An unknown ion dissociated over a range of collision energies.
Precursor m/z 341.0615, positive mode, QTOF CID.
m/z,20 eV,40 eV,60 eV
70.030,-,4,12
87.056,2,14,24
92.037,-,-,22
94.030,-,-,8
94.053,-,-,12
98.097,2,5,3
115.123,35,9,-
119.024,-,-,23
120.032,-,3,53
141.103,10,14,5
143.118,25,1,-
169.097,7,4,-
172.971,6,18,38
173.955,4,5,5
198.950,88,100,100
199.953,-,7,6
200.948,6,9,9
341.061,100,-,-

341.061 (C13H18BrN4O2+) is most intense at low collision energy but is overtaken by 198.950 (C6H4BrN2O+) at high collision energy.
Adduct: [M+H]+
Fragments: 198.950 C6H4BrN2O+; 172.971 C5H6BrN2+; 143.118 C7H15N2O+; 141.103 C7H13N2O+; 120.032 C6H4N2O+; 119.024 C6H3N2O+; 115.123 C6H15N2+; 94.053 C5H6N2+
Formula: C13H17BrN4O2
Name: N-(3-bromopyridin-4-yl)-3-oxo-2-(propan-2-yl)piperazine-1-carboxamide
Smiles: CC(C)C1C(=O)NCCN1C(=O)Nc1ccncc1Br
